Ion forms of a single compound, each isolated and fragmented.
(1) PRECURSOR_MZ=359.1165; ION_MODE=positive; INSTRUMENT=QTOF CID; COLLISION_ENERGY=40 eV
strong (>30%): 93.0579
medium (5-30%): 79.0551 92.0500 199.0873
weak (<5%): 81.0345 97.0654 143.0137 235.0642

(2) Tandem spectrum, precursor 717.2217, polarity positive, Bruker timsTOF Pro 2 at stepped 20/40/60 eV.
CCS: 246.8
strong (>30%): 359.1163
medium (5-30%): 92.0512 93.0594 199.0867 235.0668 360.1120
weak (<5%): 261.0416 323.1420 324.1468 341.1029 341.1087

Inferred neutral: 358.1092 from 359.1165 as [M+H]+, 358.1072 from 717.2217 as [2M+H]+
{"formula": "C19H19ClN2O3", "fragments": "from the [2M+H]+ precursor, 359.1163 C19H20ClN2O3+, 199.0867 C12H11N2O+, 92.0512 C6H6N+", "smiles": "O=C(Nc1ccc(OCc2cccnc2)c(Cl)c1)C1CC2CCC1O2", "name": "(1S,2R,4R)-N-{3-chloro-4-[(pyridin-3-yl)methoxy]phenyl}-7-oxabicyclo[2.2.1]heptane-2-carboxamide"}
